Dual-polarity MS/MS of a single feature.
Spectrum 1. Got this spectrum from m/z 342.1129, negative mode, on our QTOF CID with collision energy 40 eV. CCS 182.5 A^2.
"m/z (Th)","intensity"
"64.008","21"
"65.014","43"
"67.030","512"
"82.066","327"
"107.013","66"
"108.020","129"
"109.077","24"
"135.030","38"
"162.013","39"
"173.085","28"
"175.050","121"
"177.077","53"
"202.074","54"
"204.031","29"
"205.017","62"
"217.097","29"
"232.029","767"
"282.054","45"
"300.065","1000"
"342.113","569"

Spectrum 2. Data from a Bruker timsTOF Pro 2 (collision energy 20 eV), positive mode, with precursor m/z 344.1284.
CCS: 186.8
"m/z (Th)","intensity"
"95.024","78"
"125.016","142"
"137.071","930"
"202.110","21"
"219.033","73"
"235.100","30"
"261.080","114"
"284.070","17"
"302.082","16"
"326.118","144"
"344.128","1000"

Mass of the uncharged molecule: 343.1202 from 342.1129 as [M-H]-; 343.1211 from 344.1284 as [M+H]+.
1. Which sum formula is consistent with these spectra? C17H18ClN5O
2. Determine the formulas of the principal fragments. from the [M+H]+ precursor, 326.118 C17H17ClN5+; 219.033 C11H8ClN2O+; 137.071 C7H9N2O+; 125.016 C7H6Cl+; 95.024 C4H3N2O+
3. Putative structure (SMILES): CC(C)n1ccc(C(=O)Nc2ccnn2Cc2cccc(Cl)c2)n1
